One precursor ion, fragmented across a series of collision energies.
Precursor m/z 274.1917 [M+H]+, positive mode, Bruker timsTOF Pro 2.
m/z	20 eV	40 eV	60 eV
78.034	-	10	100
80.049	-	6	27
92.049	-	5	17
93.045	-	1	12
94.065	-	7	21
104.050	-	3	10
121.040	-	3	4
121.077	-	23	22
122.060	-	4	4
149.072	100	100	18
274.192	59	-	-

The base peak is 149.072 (C8H9N2O+) when the collision energy is low and 78.034 (C5H4N+) when it is high.
Write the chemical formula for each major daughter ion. 149.072 C8H9N2O+; 121.077 C7H9N2+; 94.065 C6H8N+; 93.045 C5H5N2+; 92.049 C6H6N+; 80.049 C5H6N+; 78.034 C5H4N+. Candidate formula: C16H23N3O. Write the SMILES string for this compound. CN(C)c1ncccc1C(=O)N1CC2CCCCC2C1. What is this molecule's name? 3-[(3aR,7aS)-octahydro-1H-isoindole-2-carbonyl]-N,N-dimethylpyridin-2-amine.
